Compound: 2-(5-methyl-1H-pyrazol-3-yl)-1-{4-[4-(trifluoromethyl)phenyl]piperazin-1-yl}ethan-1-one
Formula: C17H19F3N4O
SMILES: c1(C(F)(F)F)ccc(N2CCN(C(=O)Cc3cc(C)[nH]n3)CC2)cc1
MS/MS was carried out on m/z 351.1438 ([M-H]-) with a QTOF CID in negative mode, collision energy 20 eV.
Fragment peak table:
m/z 121.040;100 [C6H5N2O-]  229.096;93 [C11H12F3N2-]  351.145;67 [C17H18F3N4O-]  239.081;37 [C12H10F3N2-]  282.086;10  229.060;5 [C10H8F3N2O-]  93.046;4 [C5H5N2-]  186.053;4 [C9H7F3N-].
Collision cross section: 181.1
